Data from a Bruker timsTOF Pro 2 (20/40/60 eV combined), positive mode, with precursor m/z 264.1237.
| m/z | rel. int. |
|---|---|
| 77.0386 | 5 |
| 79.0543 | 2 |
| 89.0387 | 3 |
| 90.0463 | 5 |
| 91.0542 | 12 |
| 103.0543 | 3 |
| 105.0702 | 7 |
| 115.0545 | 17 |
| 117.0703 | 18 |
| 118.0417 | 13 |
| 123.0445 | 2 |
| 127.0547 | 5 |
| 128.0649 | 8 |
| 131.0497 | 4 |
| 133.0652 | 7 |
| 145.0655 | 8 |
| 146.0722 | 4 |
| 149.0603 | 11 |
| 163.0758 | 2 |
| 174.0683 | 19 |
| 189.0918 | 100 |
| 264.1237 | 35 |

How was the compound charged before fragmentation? [M+H]+. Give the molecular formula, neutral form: C14H17NO4. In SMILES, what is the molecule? O=C(O)CN1CCCC1c1cccc2c1OCCO2. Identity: 2-[2-(2,3-dihydro-1,4-benzodioxin-5-yl)pyrrolidin-1-yl]acetic acid.
